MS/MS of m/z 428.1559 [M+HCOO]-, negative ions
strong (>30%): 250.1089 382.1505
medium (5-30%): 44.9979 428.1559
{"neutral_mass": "383.1594", "formula": "C19H21N5O4", "fragments": "382.1505 C19H20N5O4-", "neutral_losses": "CH2O2 (formic acid from the adduct) to 382.1505", "smiles": "c12ncnc(NC3CCc4ccccc43)c1ncn2C1OC(CO)C(O)C1O", "instrument": "Orbitrap ID-X", "collision_energy": "15% (normalized)"}
